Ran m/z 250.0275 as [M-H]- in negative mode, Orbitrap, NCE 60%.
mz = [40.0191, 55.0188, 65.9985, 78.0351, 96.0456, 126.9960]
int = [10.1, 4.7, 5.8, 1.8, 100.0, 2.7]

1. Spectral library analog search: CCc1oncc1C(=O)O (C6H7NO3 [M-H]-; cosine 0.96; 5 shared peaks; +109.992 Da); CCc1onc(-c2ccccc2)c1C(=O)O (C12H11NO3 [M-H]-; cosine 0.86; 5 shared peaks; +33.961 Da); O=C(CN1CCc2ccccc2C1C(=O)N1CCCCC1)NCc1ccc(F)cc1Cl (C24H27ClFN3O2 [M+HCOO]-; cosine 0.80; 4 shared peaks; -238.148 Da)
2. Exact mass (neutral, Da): 251.0349
3. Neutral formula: C12H10ClNO3
4. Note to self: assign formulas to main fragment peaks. 96.0456 C5H6NO-; 65.9985 C3NO-
5. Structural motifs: carboxylic acid, benzene ring, aryl chloride
6. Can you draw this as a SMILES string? CCc1onc(-c2ccccc2Cl)c1C(=O)O
